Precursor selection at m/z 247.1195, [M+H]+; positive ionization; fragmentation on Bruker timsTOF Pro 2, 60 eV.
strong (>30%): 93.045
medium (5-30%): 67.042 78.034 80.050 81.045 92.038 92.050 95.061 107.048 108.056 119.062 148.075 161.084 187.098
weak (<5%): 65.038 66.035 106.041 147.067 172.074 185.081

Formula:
C12H14N4O2
Which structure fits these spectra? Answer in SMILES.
COC(=O)C1CCc2nnc(-c3ccc[nH]3)n2C1
